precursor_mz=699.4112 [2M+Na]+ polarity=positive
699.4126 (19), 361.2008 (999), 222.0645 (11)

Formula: C20H26N4O
Q: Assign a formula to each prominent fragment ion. 361.2008 C20H26N4NaO+
Candidate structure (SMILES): Cn1cc(NC(=O)N2CCC3(CCCCC3)C2)c(-c2ccccc2)n1
Which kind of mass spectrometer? Bruker timsTOF Pro 2
CE: stepped 20/40/60 eV
Collision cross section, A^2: 265.7
